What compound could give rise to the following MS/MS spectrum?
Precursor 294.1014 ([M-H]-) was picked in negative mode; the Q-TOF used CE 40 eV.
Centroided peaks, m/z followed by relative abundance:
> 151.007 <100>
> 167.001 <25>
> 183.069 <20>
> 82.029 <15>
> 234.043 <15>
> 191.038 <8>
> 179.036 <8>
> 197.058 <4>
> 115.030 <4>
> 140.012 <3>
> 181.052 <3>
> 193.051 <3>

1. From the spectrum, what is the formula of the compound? C14H18ClN3O2
2. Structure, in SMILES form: CCCNc1ccc(Cl)cc1NC(=O)C1CCC(=O)N1
